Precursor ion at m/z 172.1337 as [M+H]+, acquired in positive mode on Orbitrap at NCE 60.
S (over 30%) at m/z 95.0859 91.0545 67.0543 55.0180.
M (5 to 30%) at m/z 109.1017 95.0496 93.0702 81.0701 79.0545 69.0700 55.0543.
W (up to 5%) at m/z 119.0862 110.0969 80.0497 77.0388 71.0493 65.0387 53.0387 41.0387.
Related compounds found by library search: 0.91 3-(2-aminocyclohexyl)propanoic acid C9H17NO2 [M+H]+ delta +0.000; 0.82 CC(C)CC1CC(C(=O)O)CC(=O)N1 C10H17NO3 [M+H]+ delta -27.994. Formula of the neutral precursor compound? C9H17NO2. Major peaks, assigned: 95.0859 C7H11+, 93.0702 C7H9+, 67.0543 C5H7+, 55.0543 C4H7+, 55.0180 C3H3O+. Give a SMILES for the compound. NCC1(CC(=O)O)CCCCC1. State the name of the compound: gabapentin.
